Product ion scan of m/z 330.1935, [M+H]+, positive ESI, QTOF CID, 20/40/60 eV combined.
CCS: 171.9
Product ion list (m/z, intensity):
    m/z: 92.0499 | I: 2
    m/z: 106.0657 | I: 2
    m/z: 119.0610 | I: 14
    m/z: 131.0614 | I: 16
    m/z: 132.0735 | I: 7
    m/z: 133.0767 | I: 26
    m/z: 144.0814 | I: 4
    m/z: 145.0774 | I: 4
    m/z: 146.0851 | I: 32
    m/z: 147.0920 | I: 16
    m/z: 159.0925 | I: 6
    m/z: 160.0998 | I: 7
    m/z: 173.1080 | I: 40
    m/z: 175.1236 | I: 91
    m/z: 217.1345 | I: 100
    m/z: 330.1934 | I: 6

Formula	C17H23N5O2
Smiles	CC(=O)N1CC(C)CN(Cc2nc(N(C)C)no2)c2ccccc21
